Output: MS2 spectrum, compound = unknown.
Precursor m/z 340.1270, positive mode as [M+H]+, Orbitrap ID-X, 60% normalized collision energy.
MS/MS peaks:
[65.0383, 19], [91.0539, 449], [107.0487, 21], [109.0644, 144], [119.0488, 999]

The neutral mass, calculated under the [M+H]+ assumption, is 340.1270 - 1.0073 = 339.1197 Da.
Accurate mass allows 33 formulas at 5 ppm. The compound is C16H16F3N3O2 (+0.8 ppm, 9 rings plus double bonds).
Here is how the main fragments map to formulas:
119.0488 C8H7O+, loss of C8H10F3N3O
91.0539 C7H7+, loss of C9H10F3N3O2
Suggested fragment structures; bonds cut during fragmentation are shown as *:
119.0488 *C(=O)c1ccccc1C
91.0539 *c1ccccc1C
Structure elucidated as Cc1ccccc1C(=O)N1CCCC(c2nnc(C(F)(F)F)o2)C1; its formula is C16H16F3N3O2.
